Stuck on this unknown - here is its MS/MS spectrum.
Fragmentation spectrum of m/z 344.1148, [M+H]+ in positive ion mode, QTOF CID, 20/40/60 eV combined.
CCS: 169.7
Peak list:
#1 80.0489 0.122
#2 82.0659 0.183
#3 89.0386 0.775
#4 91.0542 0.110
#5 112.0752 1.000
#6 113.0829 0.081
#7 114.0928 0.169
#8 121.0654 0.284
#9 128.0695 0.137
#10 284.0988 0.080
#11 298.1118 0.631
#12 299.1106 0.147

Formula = C15H21NO6S
Smiles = C1CCN(S(=O)(=O)c2cccc(COC)c2)C1(COC)C(=O)O
